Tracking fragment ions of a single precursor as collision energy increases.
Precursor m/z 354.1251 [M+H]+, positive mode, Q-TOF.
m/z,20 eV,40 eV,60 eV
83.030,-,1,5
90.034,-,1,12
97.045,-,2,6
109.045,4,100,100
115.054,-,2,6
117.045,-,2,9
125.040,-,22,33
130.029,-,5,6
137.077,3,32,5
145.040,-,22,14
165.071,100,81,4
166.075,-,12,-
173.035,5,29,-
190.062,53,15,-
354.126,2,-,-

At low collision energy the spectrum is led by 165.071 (C10H10FO+); at high energy, 109.045 (C7H6F+) takes over.
1. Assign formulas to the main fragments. 190.062 C9H8N3O2+; 173.035 C9H5N2O2+; 165.071 C10H10FO+; 145.040 C8H5N2O+; 137.077 C9H10F+; 125.040 C7H6FO+; 109.045 C7H6F+
2. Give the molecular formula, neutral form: C19H16FN3O3
3. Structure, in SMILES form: O=C(NC1CCCOc2ccc(F)cc21)c1n[nH]c(=O)c2ccccc12
4. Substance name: N-(7-fluoro-2,3,4,5-tetrahydro-1-benzoxepin-5-yl)-4-oxo-3,4-dihydrophthalazine-1-carboxamide
